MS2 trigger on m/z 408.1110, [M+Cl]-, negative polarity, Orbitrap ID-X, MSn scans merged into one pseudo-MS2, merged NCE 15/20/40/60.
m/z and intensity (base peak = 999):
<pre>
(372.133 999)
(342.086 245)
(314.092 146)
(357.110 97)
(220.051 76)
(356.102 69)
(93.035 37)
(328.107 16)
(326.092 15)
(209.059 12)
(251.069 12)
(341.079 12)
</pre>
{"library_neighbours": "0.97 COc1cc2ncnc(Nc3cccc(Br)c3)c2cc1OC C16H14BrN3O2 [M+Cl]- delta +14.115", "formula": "C22H19N3O3", "class": "Benzenoids > Benzene and substituted derivatives > Diphenylethers", "smiles": "COc1cc2ncnc(Nc3ccc(Oc4ccccc4)cc3)c2cc1OC"}
